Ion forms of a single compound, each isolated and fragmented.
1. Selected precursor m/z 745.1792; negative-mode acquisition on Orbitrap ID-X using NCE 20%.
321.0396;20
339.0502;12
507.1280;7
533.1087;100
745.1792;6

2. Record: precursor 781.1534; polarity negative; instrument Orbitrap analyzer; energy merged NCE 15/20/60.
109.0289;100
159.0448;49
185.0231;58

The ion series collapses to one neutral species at 746.1865 from 745.1792 as [M-H]-, 746.1840 from 781.1534 as [M+Cl]-.
Molecular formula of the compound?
C38H34O16
For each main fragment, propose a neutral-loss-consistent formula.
from the [M-H]- precursor, 533.1087 C28H21O11-, 507.1280 C27H23O10-, 339.0502 C18H11O7-, 321.0396 C18H9O6-
Putative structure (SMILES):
COC(=O)C(Cc1ccc(O)c(O)c1)OC(=O)C=Cc1ccc(O)c2c1C(C(=O)OC(Cc1ccc(O)c(O)c1)C(=O)OC)C(c1ccc(O)c(O)c1)O2
Name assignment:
Dimethyl lithospermate B
